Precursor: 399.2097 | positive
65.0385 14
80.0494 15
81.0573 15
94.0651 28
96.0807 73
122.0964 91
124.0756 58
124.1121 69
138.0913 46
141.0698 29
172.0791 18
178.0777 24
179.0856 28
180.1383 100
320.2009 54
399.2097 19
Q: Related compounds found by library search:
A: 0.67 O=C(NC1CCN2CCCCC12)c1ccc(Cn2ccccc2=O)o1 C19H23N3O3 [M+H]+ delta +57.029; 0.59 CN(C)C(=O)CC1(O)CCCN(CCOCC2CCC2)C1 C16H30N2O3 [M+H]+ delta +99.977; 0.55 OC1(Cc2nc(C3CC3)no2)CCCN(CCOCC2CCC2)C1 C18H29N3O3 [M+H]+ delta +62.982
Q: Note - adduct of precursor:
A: [M+H]+
Q: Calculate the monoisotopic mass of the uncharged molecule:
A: 398.2028
Q: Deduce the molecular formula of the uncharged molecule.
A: C23H30N2O2S
Q: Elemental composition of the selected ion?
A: C23H31N2O2S+
Q: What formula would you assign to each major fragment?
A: 320.2009 C22H26NO+, 180.1383 C11H18NO+, 141.0698 C11H9+, 138.0913 C8H12NO+, 124.1121 C8H14N+, 124.0756 C7H10NO+, 122.0964 C8H12N+, 96.0807 C6H10N+
Q: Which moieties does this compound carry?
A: amide, benzene ring, pyrrolidine
Q: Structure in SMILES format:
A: CN=S1(=O)CCCC2(CCCN2C(=O)CCCc2ccc3ccccc3c2)C1
Q: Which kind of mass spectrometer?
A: Orbitrap ID-X, MSn scans merged into one pseudo-MS2
Q: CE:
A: NCE 20/30/40/60 merged
